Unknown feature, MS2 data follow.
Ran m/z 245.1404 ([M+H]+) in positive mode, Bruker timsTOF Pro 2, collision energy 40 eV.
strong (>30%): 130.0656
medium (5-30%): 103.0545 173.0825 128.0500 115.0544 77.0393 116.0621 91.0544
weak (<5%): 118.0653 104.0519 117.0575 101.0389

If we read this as [M+H]+, the neutral should be 245.1404 - 1.0073 = 244.1331 Da.
How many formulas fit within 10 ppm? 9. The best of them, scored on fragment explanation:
C5H18ClFN8 +1.7 ppm, 10%
C10H17FN4O2 -1.8 ppm, 16%
C13H16N4O +2.9 ppm, 98%
C11H21N2O2P -3.9 ppm, 16%
C8H16F4N4 +8.3 ppm, 11%
Result: C13H16N4O explains the most MS/MS signal at +2.9 ppm, RDBE 8.
Candidate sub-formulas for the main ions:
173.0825 C9H9N4+, loss of C4H8O
103.0545 C8H7+, loss of C5H10N4O
91.0544 C7H7+, loss of C6H10N4O; benzyl/tropylium
77.0393 C6H5+, loss of C7H12N4O; phenyl
Substructure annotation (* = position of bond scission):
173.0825 *n1nnnc1C=Cc1ccccc1
103.0545 *C=Cc1ccccc1
77.0393 *c1ccccc1
The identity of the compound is CC(C)(O)Cn1nnnc1C=Cc1ccccc1, formula C13H16N4O.
